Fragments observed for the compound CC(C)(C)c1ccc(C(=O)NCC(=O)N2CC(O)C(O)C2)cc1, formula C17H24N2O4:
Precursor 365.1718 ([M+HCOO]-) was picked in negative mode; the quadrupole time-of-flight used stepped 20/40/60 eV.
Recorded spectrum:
113.035:2 172.113:5 190.124:3 216.103:13 247.145:31 301.155:4 319.166:100
CCS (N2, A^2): 199.8
